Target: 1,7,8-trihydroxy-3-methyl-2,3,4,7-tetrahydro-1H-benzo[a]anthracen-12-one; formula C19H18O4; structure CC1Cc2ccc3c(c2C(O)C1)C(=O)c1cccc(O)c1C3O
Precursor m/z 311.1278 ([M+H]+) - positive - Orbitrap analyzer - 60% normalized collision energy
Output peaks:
79.0539	30	C6H7+
95.0489	26	C6H7O+
105.0332	98	C7H5O+
107.0488	34	C7H7O+
128.0618	22	C10H8+
151.0388	38	C8H7O3+
165.0700	27	C13H9+
167.0856	23	C13H11+
181.0650	22	C13H9O+
195.0805	100	C14H11O+
211.0756	20	C14H11O2+
219.0807	22	C16H11O+
223.0757	42	C15H11O2+
231.0807	42	C17H11O+
232.0885	38	C17H12O+
235.0756	25	C16H11O2+
239.0705	53	C15H11O3+
245.0964	30	C18H13O+
247.0755	36	C17H11O2+
263.0705	21	C17H11O3+
